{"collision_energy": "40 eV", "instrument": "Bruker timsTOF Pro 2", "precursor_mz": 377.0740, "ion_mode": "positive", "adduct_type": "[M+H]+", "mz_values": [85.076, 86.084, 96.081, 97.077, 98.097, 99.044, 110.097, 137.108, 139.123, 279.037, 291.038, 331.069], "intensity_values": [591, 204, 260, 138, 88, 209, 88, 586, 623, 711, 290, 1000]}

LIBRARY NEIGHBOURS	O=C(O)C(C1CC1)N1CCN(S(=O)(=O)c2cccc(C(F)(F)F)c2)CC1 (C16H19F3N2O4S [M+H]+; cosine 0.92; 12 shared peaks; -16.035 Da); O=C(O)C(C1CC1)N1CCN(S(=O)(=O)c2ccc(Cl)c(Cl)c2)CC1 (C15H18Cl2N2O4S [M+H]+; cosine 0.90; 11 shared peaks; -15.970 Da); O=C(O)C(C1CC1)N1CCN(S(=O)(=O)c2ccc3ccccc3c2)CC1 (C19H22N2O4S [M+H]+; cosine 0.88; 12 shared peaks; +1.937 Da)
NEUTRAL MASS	376.0660
CANDIDATE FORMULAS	C15H18ClFN2O4S (+2.0 ppm), C11H17ClN8OS2 (+3.2 ppm), C10H17N8O2PS2 (+3.7 ppm); 178 CHNOPSFCl formulas within 10 ppm
FORMULA	C15H18ClFN2O4S
FRAGMENTS	331.069 C14H17ClFN2O2S+; 291.038 C11H13ClFN2O2S+; 279.037 C10H13ClFN2O2S+; 139.123 C8H15N2+; 137.108 C8H13N2+; 99.044 C5H7O2+; 96.081 C6H10N+; 85.076 C4H9N2+
NEUTRAL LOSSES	CH2O2 (formic acid (or H2O + CO)) to 331.069
SMILES	C(C(=O)O)(C1CC1)N1CCN(S(=O)(=O)c2ccc(F)c(Cl)c2)CC1
